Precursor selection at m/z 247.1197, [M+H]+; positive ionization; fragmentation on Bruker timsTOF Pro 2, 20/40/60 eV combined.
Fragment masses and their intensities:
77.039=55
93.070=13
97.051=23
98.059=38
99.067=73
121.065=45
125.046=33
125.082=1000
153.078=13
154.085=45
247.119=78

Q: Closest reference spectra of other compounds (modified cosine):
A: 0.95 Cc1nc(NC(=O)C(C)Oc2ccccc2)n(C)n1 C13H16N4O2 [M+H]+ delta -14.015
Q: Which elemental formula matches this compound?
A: C12H14N4O2
Q: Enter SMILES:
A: CC(Oc1ccccc1)C(=O)Nc1nncn1C
